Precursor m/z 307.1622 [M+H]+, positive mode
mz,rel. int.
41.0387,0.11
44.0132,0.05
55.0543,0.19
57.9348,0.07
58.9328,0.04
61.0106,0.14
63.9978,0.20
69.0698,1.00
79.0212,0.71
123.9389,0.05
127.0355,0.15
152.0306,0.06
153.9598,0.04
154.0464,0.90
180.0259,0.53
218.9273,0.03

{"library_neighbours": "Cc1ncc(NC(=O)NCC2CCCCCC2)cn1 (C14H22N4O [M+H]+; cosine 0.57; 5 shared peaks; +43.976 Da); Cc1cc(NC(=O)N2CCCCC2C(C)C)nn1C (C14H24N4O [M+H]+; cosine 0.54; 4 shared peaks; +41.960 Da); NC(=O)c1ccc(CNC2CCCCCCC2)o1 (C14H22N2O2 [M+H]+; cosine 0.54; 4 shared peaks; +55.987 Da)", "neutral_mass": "306.1544", "formula": "C17H20F2N2O", "fragments": "180.0259 C9H4F2NO+, 154.0464 C8H6F2N+, 69.0698 C5H9+", "smiles": "O=C(NC1CCC(C)(C)CC1)c1cc2c(F)cc(F)cc2[nH]1", "instrument": "Orbitrap ID-X", "collision_energy": "NCE 60%"}
